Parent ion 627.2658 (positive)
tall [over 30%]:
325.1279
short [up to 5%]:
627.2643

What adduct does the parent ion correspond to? [2M+Na]+. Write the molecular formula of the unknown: C15H18N4O3. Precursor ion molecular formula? C30H36N8NaO6+. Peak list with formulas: 325.1279 C15H18N4NaO3+. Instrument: Bruker timsTOF Pro 2. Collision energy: 20 eV. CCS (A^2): 243.2.
